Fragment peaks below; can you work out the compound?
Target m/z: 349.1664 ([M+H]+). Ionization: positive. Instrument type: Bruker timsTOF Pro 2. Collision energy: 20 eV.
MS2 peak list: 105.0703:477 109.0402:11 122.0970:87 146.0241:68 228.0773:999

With [M+H]+ as the ion type, we get M = 349.1664 - 1.0073 = 348.1591.
Taking C20H20N4O2 from the 62 candidates at 10 ppm (+1.4 ppm error, RDBE 13).
What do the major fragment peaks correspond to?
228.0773 C12H10N3O2+, loss of C8H11N
146.0241 C8H4NO2+, loss of C12H17N3
122.0970 C8H12N+, loss of C12H9N3O2
105.0703 C8H9+, loss of C12H12N4O2
Parts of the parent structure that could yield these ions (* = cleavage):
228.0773 *C(=O)c1ccccc1NC(=O)c1ccnn1C
146.0241 *C(=O)Nc1ccccc1C(*)=O
122.0970 *NCc1ccc(C)cc1
105.0703 *Cc1ccc(C)cc1
These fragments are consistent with 1-methyl-N-(2-{[(4-methylphenyl)methyl]carbamoyl}phenyl)-1H-pyrazole-5-carboxamide, C20H20N4O2 (Cc1ccc(CNC(=O)c2ccccc2NC(=O)c2ccnn2C)cc1).
